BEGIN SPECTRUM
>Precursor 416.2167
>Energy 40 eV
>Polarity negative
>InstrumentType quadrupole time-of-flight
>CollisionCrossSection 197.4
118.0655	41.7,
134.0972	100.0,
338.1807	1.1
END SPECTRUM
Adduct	[M+HCOO]-
Neutral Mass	371.2184
Formula	C19H28F3N3O
Rdbe	6
Smiles	CC(C)C(C(=O)NCCC1CCN(CC(F)(F)F)CC1)c1cccnc1
